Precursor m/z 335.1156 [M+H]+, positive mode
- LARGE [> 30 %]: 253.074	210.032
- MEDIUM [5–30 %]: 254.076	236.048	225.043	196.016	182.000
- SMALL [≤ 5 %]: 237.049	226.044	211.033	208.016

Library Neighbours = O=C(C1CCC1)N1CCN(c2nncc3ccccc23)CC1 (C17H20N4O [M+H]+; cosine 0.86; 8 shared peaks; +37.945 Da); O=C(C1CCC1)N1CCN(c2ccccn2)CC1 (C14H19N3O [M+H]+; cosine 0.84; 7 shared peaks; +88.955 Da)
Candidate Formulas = C13H17F3N4OS (+2.4 ppm), C12H19ClF4N2O2 (+3.6 ppm), C15H24ClO4P (-5.2 ppm), C12H16F6N2O2 (-9.8 ppm), C15H20F2O4S (+9.8 ppm); 80 CHNOPSFCl formulas within 10 ppm
Formula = C13H17F3N4OS
Precursor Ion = C13H18F3N4OS+
Fragments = 253.074 C8H12F3N4S+, 236.048 C8H9F3N3S+, 225.043 C6H8F3N4S+, 210.032 C6H7F3N3S+, 208.016 C6H5F3N3S+, 196.016 C5H5F3N3S+, 182.000 C4H3F3N3S+
Smiles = C=CCCC(=O)N1CCCN(c2nnc(C(F)(F)F)s2)CC1
Name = 1-{4-[5-(trifluoromethyl)-1,3,4-thiadiazol-2-yl]-1,4-diazepan-1-yl}pent-4-en-1-one
Instrument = Bruker timsTOF Pro 2
Collision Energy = 40 eV
Ccs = 163.4
